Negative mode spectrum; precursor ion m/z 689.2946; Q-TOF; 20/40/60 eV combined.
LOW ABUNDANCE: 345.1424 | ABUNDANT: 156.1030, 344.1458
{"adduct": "[2M-H]-", "neutral_mass": "345.1511", "formula": "C18H23N3O2S", "fragments": "156.1030 C8H14NO2-", "smiles": "CC1CC(C(=O)O)CC(C)N1Cc1csc(Nc2ccccc2)n1"}
